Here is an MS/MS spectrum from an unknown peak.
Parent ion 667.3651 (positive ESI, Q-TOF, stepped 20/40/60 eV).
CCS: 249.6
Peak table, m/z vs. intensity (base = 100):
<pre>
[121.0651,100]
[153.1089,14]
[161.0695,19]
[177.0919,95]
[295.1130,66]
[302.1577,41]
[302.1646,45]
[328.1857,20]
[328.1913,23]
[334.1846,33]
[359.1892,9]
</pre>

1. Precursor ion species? [2M+H]+
2. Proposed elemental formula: C16H23N5O3
3. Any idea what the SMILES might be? COc1cccc(Cn2nnnc2N2CCC(CO)(OC)CC2)c1
